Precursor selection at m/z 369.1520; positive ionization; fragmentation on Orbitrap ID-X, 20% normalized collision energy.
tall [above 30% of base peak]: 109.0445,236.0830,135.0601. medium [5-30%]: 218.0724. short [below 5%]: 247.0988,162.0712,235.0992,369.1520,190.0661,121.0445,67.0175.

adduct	[M+H]+
candidate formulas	C20H18F2N4O (-0.4 ppm), C14H26ClFN4O2S (-0.5 ppm), C9H23F3N6O4S (-1.7 ppm), C15H30ClN2O2PS (-1.9 ppm), C23H17FN4 (+2.7 ppm); 46 CHNOPSFCl formulas within 5 ppm
formula	C20H18F2N4O
diagnostic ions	109.0445 = fluorobenzyl
smiles	Cc1c(C(=O)NC2CC2c2cccc(F)c2)nnn1Cc1ccc(F)cc1
